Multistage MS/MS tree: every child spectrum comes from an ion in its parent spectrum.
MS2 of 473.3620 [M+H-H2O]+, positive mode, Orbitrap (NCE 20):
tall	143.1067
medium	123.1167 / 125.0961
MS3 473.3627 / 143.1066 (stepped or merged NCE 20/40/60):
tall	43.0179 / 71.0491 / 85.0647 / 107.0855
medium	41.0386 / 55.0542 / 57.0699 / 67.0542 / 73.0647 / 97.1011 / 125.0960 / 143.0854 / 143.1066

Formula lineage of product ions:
C30H49O4+, minus C22H34O2 gives C8H15O2+
Provide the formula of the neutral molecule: C30H50O5
What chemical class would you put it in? Lipids and lipid-like molecules > Prenol lipids > Terpene glycosides
How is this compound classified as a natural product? Terpenoids; Triterpenoids
Write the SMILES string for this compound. C1(O)CC2(C)C3CC(O)C4C(C)(C)C(O)CCC45CC35CCC2(C)C1C1(C)CCC(C(C)(C)O)O1
What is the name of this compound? Cycloastragenol
Taxa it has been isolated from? Astragalus dissectus, Astragalus mongholicus, Astragalus membranaceus, Astragalus pterocephalus, among others
